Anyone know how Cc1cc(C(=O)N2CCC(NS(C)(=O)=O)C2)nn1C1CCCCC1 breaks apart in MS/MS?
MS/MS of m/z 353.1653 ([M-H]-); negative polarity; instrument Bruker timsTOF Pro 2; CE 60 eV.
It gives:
63.963=28 [O2S-] 65.014=2 77.965=2 [NO2S-] 77.978=5 [CH2O2S-] 78.974=48 [HNO2S-] 78.986=75 [CH3O2S-] 81.046=8 [C4H5N2-] 93.997=100 [CH4NO2S-] 134.027=18 [C4H8NO2S-] 163.053=3 [C5H11N2O2S-] 163.124=14 [C10H15N2-] 193.107=3
CCS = 193.4
